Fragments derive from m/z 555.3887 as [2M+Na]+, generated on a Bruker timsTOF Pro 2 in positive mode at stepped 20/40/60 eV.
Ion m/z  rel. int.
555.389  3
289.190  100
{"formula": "C15H26N2O2", "fragments": "289.190 C15H26N2NaO2+", "rdbe": "4"}
